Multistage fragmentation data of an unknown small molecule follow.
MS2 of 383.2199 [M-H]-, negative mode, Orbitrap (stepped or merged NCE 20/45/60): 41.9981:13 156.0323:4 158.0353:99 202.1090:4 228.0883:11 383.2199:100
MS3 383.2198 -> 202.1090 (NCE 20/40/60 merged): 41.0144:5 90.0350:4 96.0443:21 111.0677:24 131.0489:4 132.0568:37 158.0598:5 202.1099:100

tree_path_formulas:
C20H27N6O2- -(C10H15NO2)-> C10H12N5-
- Best-fit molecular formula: C20H28N6O2
- What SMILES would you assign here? n1c(N(C)C)ncn1-c1cccc(NC(=O)N2CCC(C3CCOCC3)C2)c1
